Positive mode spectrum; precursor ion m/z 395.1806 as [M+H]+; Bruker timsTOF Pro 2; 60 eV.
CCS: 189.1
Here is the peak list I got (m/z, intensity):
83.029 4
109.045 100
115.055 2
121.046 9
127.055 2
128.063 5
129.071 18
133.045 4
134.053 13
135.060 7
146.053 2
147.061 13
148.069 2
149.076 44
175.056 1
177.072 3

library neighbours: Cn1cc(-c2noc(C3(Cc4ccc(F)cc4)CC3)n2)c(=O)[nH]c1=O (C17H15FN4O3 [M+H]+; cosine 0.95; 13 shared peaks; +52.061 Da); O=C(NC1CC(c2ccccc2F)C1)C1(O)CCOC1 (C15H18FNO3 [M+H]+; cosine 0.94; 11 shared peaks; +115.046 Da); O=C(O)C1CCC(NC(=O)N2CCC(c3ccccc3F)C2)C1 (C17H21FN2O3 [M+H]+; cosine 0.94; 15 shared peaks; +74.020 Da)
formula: C20H27FN2O3S
diagnostic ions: 109.045 = fluorobenzyl
groups: amide; benzene ring; morpholine; aryl fluoride
smiles: CN=S1(=O)CCC2(CC1)CN(C(=O)C1(Cc3ccccc3F)CC1)CCO2
